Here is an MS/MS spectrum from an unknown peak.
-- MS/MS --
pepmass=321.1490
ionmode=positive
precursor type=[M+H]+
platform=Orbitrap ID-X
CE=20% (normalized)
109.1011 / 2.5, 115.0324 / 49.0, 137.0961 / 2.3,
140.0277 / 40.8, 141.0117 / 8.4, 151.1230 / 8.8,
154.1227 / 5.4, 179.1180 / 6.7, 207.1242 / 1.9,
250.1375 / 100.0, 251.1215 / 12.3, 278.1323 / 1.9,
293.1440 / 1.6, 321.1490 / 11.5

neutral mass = 320.1419
precursor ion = C14H21N6OS+
fragments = 251.1215 C13H19N2OS+, 154.1227 C9H16NO+, 141.0117 C5H5N2OS+, 115.0324 C4H7N2S+
formula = C14H20N6OS
rdbe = 8
smiles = Cc1cnc(NC(=O)CC2(Cn3cnnn3)CCCCC2)s1
